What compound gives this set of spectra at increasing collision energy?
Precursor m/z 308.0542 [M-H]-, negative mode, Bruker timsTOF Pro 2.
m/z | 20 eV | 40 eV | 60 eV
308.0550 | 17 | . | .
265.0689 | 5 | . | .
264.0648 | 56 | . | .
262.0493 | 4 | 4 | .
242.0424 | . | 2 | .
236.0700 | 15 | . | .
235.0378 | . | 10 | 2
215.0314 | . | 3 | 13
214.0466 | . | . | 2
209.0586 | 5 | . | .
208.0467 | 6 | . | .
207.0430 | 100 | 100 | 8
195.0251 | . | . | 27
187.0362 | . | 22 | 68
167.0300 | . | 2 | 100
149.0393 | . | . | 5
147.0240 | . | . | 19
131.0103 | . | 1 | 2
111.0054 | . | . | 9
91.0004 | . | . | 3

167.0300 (C12H4F-) becomes the base peak at high energy, while 207.0430 (C12H6F3-) holds that role at low energy.
1. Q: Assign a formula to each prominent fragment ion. 264.0648 C14H9F3NO-; 236.0700 C13H9F3N-; 215.0314 C13H5F2O-; 207.0430 C12H6F3-; 195.0251 C13H4FO-; 187.0362 C12H5F2-; 167.0300 C12H4F-
2. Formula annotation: C15H10F3NO3
3. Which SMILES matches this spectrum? O=C(O)CNC(=O)c1ccc(-c2cc(F)c(F)c(F)c2)cc1
